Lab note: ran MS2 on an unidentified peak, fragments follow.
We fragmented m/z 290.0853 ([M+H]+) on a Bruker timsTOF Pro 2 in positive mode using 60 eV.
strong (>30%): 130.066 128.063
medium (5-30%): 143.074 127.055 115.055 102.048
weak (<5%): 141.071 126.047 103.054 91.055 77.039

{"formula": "C15H15NO3S", "name": "2'-(furan-2-sulfonyl)-2',3'-dihydro-1'H-spiro[cyclopropane-1,4'-isoquinoline]", "smiles": "c1cccc2c1CN(S(=O)(=O)c1ccco1)CC21CC1"}
